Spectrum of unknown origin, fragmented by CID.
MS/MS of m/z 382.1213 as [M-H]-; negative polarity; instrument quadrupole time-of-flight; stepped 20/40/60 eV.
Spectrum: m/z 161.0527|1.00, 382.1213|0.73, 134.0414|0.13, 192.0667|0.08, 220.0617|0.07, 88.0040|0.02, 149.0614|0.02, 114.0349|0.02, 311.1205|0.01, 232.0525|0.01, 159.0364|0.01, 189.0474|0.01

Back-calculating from [M-H]-, 382.1213 + 1.0073 yields a neutral mass of 383.1286 Da.
Formula: C20H18FN3O4, +1.2 ppm, RDBE 13 (one of 120 candidates at 10 ppm).
Observed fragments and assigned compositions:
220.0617 C11H10NO4-, loss of C9H7FN2
192.0667 C10H10NO3-, loss of C10H7FN2O
161.0527 C9H6FN2-, loss of C11H11NO4
Portions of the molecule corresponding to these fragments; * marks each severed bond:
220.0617 *C(=O)C(=O)NC(CO)Cc1ccc(O)cc1
192.0667 *C(=O)NC(CO)Cc1ccc(O)cc1
161.0527 *Nc1cnc2c(F)cccc2c1
Best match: C(c1ccc(O)cc1)C(CO)NC(=O)C(=O)Nc1cnc2c(F)cccc2c1 [C20H18FN3O4]
